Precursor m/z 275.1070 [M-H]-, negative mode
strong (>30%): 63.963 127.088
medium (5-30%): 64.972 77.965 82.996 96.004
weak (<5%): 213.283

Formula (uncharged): C11H20N2O4S. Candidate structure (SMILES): C1CCC(CS(=O)(=O)NC2C(=O)NCC2(C)C)O1. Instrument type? Bruker timsTOF Pro 2. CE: 60 eV. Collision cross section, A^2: 162.5.
